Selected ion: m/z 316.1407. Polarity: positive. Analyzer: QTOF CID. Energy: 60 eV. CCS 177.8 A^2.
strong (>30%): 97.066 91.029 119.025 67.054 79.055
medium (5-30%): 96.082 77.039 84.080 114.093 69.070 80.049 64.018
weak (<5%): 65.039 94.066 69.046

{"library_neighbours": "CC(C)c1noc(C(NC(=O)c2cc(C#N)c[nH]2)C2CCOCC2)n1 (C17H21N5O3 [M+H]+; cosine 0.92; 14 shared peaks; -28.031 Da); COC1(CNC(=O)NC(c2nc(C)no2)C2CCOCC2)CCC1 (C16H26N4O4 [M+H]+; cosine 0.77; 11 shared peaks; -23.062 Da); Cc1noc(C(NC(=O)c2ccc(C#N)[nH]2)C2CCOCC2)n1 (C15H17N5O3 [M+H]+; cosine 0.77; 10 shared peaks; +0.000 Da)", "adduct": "[M+H]+", "candidate_formulas": "C15H17N5O3 (+0.9 ppm), C9H22ClN5O5 (+7.9 ppm), C11H23ClFN3O4 (-8.5 ppm), C15H22FNO3S (+9.5 ppm); 35 CHNOPSFCl formulas within 10 ppm", "formula": "C15H17N5O3", "fragments": "119.025 C6H3N2O+, 97.066 C6H9O+, 91.029 C5H3N2+, 79.055 C6H7+, 67.054 C5H7+", "smiles": "Cc1noc(C(NC(=O)c2cc(C#N)c[nH]2)C2CCOCC2)n1"}
